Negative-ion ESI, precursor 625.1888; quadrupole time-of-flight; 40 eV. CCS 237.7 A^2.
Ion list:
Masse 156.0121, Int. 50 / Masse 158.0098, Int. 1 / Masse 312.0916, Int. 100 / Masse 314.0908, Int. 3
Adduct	[2M-H]-
Formula	C14H19NO5S
Precursor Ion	C28H37N2O10S2-
Fragments	312.0916 C14H18NO5S-, 156.0121 C6H6NO2S-
Smiles	O=C(O)C(CNS(=O)(=O)c1ccccc1)C1CCOCC1
